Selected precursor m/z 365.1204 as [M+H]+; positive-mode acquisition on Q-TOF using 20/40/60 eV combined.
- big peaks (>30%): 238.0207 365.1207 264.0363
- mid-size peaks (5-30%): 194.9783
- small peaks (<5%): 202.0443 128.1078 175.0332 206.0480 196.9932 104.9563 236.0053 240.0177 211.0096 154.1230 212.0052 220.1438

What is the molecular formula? C17H21ClN4OS
Can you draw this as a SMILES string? Clc1ccc(-c2ccc(N3CCN(C4CCCC4O)CC3)nn2)s1
